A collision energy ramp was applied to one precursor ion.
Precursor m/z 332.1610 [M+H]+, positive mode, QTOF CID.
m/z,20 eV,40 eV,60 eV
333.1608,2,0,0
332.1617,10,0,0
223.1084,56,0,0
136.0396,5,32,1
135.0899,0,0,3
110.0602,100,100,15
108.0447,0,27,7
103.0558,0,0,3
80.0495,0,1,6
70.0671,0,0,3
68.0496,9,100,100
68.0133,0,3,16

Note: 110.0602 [C6H8NO+] is the top peak at low CE, replaced by 68.0496 [C4H6N+] once the energy is high.
What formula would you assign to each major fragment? 223.1084 C11H15N2O3+, 136.0396 C7H6NO2+, 110.0602 C6H8NO+, 108.0447 C6H6NO+, 68.0496 C4H6N+, 68.0133 C3H2NO+
Proposed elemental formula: C17H21N3O4
Proposed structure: Cc1noc(C)c1COC1CCN(C(=O)c2conc2C2CC2)C1
Q: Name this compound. 4-({[1-(3-cyclopropyl-1,2-oxazole-4-carbonyl)pyrrolidin-3-yl]oxy}methyl)-3,5-dimethyl-1,2-oxazole
